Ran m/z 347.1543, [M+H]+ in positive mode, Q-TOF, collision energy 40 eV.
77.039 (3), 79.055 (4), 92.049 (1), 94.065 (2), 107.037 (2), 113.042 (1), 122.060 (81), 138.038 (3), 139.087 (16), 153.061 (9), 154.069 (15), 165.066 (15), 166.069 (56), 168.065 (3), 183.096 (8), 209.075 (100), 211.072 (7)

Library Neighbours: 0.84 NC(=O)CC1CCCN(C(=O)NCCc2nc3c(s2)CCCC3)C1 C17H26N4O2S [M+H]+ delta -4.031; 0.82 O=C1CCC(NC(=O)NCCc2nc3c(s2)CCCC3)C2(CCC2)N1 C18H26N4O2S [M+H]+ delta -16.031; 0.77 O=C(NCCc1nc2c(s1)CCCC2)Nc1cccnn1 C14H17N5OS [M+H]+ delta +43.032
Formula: C17H22N4O2S
Name: 1-[(6-methoxypyridin-2-yl)methyl]-3-[2-(4,5,6,7-tetrahydro-1,3-benzothiazol-2-yl)ethyl]urea
Smiles: COc1cccc(CNC(=O)NCCc2nc3c(s2)CCCC3)n1
